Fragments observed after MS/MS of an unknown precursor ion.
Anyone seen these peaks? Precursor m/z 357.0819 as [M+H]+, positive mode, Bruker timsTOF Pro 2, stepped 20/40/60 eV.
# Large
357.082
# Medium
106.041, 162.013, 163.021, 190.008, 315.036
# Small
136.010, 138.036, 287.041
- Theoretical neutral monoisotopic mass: 356.0743
- Fragment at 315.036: C14H8FN4O2S+
- Empirical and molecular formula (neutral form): C17H13FN4O2S
- Ring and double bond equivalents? 13
- Exam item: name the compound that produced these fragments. 8-fluoro-2-methyl-4-[2-(pyrimidin-2-yl)-1,3-thiazole-5-carbonyl]-3,4-dihydro-2H-1,4-benzoxazine
- SMILES: CC1CN(C(=O)c2cnc(-c3ncccn3)s2)c2cccc(F)c2O1
